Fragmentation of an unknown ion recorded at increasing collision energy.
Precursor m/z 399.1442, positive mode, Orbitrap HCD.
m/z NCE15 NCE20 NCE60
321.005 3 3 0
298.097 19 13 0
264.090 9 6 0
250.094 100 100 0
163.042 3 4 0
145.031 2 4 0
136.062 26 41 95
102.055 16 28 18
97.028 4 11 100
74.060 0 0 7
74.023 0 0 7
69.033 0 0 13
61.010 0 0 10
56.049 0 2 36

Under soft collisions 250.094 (C10H12N5O3+) leads; under hard collisions 97.028 (C5H5O2+) leads.
Adduct	[M]+
Fragments	298.097 C11H16N5O3S+, 250.094 C10H12N5O3+, 136.062 C5H6N5+, 102.055 C4H8NO2+, 97.028 C5H5O2+, 69.033 C4H5O+, 56.049 C3H6N+
Formula	C15H23N6O5S+
Class	5-deoxy-5-thionucleosides
Name	S-adenosyl-L-methionine
Smiles	C[S+](CCC(N)C(=O)O)CC1OC(n2cnc3c(N)ncnc32)C(O)C1O
